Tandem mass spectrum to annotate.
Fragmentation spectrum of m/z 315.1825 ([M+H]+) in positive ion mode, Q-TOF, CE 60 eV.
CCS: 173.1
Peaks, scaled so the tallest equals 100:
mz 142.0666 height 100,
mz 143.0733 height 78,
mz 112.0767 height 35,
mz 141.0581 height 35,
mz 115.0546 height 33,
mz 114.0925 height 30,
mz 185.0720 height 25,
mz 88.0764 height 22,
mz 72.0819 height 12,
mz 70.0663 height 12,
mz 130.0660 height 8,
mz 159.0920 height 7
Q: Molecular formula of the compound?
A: C17H22N4O2
Q: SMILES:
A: CN1CCOC(CNC(=O)NCc2ccc3ncccc3c2)C1
